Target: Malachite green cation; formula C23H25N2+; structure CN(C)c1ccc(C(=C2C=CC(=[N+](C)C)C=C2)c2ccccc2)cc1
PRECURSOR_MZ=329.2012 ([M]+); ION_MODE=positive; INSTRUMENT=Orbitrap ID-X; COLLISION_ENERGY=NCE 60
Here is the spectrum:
134.0966 (int. 5), 165.0701 (int. 11), 166.0779 (int. 2), 192.0812 (int. 3), 193.0889 (int. 8), 207.1047 (int. 3), 208.1125 (int. 73), 235.1237 (int. 5), 236.1313 (int. 5), 237.1391 (int. 8), 241.1017 (int. 10), 251.1548 (int. 9), 270.1283 (int. 4), 284.1440 (int. 11), 285.1519 (int. 11), 286.1596 (int. 3), 299.1551 (int. 3), 313.1704 (int. 100), 314.1782 (int. 5), 329.2017 (int. 36)
